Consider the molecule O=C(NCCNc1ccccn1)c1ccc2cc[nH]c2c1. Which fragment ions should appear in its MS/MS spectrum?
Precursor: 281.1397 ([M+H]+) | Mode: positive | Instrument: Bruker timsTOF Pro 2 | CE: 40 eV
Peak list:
Ion m/z;abundance;Annotation
89.039;24;
116.050;474;C8H6N+
121.077;53;C7H9N2+
144.045;1000;C9H6NO+
187.087;70;C11H11N2O+
